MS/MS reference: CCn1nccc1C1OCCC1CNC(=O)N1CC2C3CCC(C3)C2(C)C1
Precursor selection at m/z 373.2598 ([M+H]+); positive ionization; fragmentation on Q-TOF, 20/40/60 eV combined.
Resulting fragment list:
167.119(100.0) "C9H15N2O+"
373.261(36.8) "C21H33N4O2+"
178.123(33.2) "C11H16NO+"
179.119(31.7) "C10H15N2O+"
121.077(6.9) "C7H9N2+"
135.117(6.8) "C10H15+"
149.106(5.0) "C9H13N2+"
195.150(4.7) "C11H19N2O+"
137.108(4.7) "C8H13N2+"
93.071(4.6) "C7H9+"
107.086(3.8) "C8H11+"
277.191(3.2) "C16H25N2O2+"
Ion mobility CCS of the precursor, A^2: 190.9
